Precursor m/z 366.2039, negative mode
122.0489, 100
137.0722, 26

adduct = [M+HCOO]-
neutral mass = 321.2052
formula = C17H27N3O3
smiles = C1COC(CC(C)C)CC1NC(=O)Nc1ccc(OC)nc1C
name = 3-(6-methoxy-2-methylpyridin-3-yl)-1-[2-(2-methylpropyl)oxan-4-yl]urea
instrument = Bruker timsTOF Pro 2
collision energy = 40 eV
ccs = 195.2
